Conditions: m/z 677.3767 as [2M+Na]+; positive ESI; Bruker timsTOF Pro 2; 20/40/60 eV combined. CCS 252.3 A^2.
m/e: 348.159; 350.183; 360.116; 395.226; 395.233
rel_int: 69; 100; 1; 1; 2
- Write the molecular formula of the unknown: C19H25N3O2
- Identify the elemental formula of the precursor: C38H50N6NaO4+
- Note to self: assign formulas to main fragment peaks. 350.183 C19H25N3NaO2+
